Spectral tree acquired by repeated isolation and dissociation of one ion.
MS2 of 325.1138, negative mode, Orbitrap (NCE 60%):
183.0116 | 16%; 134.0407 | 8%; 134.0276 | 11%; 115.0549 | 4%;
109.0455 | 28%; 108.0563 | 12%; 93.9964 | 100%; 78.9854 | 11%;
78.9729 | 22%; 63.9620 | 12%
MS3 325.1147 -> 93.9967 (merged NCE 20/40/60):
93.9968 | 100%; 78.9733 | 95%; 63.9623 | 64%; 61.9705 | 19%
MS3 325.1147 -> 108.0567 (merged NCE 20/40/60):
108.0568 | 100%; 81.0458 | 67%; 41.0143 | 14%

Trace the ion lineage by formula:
C14H18FN4O2S- -(C13H14FN3)-> CH4NO2S-
C14H18FN4O2S- -(C9H12FNO2S)-> C5H6N3-
adduct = [M-H]-
formula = C14H19FN4O2S
smiles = Cc1cc(F)ccc1Cn1cc(C(C)(C)NS(C)(=O)=O)nn1
